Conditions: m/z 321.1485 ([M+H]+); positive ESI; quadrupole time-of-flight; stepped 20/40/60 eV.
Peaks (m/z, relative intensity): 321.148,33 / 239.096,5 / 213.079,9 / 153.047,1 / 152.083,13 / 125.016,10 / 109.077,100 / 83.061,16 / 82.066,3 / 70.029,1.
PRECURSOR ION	C16H22ClN4O+
FORMULA	C16H21ClN4O
GROUPS	urea, benzene ring, pyrazole, aryl chloride
SMILES	CC(Cc1ccccc1Cl)NC(=O)NC(C)c1cnn(C)c1
